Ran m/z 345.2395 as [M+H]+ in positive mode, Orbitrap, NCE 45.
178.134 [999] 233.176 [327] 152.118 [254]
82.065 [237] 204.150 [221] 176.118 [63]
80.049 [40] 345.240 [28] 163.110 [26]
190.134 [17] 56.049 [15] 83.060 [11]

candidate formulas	C18H36N2S2 (+0.7 ppm), C18H28N6O (-0.7 ppm), C17H32N2O5 (+3.2 ppm), C17H32F4O2 (-4.7 ppm); 9 CHNOPSFCl formulas within 5 ppm
formula	C18H28N6O
fragments	233.176 C13H21N4+, 204.150 C12H18N3+, 178.134 C10H16N3+, 176.118 C10H14N3+, 152.118 C8H14N3+, 82.065 C5H8N+, 80.049 C5H6N+
smiles	CC(C)c1noc(CN2CCN(c3ccc(C(C)(C)C)nn3)CC2)n1
